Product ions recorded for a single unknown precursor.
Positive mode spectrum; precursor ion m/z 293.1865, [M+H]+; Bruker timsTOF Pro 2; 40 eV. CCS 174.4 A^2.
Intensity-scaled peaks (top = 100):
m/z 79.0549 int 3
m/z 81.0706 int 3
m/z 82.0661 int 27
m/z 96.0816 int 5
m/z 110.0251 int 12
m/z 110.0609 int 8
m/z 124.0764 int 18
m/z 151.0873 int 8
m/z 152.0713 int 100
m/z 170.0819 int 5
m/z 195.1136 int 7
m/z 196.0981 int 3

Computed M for [M+H]+: 293.1865 - 1.0073 = 292.1792
Candidate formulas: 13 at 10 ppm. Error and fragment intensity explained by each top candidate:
C9H24N8OS -0.5 ppm, 90%
C16H24N2O3 +1.8 ppm, 100%
C11H25ClN6O +4.7 ppm, 82%
Going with C16H24N2O3 here - most fragments fit it, +1.8 ppm off, RDBE 6.
Candidate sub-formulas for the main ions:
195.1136 C10H15N2O2+, loss of C6H10O
152.0713 C8H10NO2+, loss of C8H15NO
151.0873 C8H11N2O+, loss of C8H14O2
124.0764 C7H10NO+, loss of C9H15NO2
110.0609 C6H8NO+, loss of C10H17NO2
110.0251 C5H4NO2+, loss of C11H21NO
96.0816 C6H10N+, loss of C10H15NO3
82.0661 C5H8N+, loss of C11H17NO3
Bond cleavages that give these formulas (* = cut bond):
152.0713 *C(=O)c1nc(C(C)C)oc1C
124.0764 *c1nc(C(C)C)oc1C
110.0251 *C(=O)c1nc(*)oc1C
The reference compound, Cc1oc(C(C)C)nc1C(=O)N1CCOC(C2CCC2)C1, has the formula C16H24N2O3.
